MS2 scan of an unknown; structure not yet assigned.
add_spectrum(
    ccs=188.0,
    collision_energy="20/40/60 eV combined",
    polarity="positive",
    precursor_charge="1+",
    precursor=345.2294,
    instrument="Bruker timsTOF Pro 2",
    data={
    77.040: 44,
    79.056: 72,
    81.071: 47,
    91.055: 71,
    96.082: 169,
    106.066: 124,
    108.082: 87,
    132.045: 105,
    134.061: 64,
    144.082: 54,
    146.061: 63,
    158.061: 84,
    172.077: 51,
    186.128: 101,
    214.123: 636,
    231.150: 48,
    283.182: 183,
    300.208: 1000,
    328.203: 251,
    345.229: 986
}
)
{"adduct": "[M+H]+", "neutral_mass": "344.2212", "precursor_ion": "C19H29N4O2+", "fragments": "328.203 C19H26N3O2+, 300.208 C18H26N3O+, 283.182 C18H23N2O+, 214.123 C14H16NO+, 186.128 C13H16N+, 132.045 C8H6NO+, 106.066 C7H8N+, 96.082 C6H10N+", "neutral_losses": "H3N (ammonia) to 328.203, CH3NO (formamide (or NH3 + CO)) to 300.208", "diagnostic_ions": "91.055 = benzyl/tropylium", "formula": "C19H28N4O2", "rdbe": "8", "groups": "amide; primary amine; tertiary amine; benzene ring; pyrrolidine", "name": "1-{[3-(3-aminocyclohexaneamido)phenyl]methyl}pyrrolidine-2-carboxamide", "smiles": "NC(=O)C1CCCN1Cc1cccc(NC(=O)C2CCCC(N)C2)c1"}
